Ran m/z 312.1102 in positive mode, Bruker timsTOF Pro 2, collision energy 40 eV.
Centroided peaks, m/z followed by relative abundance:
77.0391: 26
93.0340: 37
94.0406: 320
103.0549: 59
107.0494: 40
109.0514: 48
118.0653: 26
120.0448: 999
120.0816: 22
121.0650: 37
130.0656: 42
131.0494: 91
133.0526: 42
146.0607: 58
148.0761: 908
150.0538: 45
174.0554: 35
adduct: [M+H]+
formula: C15H13N5O3
fragments: 148.0761 C9H10NO+; 146.0607 C9H8NO+; 131.0494 C9H7O+; 120.0448 C7H6NO+; 103.0549 C8H7+
groups: lactam, benzene ring, imidazole
smiles: CC1Oc2ccccc2N(Cc2nc(-c3ncc[nH]3)no2)C1=O
